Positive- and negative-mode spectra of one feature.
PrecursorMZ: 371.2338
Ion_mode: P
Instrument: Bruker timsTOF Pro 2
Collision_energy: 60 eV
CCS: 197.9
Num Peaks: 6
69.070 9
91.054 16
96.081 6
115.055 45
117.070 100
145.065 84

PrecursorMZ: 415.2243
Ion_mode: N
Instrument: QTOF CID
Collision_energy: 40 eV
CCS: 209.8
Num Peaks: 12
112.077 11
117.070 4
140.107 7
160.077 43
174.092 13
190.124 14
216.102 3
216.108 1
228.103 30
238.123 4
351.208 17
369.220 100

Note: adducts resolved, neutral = 370.2265 from 371.2338 as [M+H]+; 370.2261 from 415.2243 as [M+HCOO]-.
1. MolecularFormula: C22H30N2O3
2. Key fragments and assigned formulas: from the [M+HCOO]- precursor, 369.220 C22H29N2O3-; 351.208 C22H27N2O2-; 228.103 C14H14NO2-; 190.124 C12H16NO-; 160.077 C10H10NO-
3. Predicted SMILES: C=CC(C)(C)C(=O)N1CCC(O)(CNC(=O)c2cccc3c2CCC3)CC1
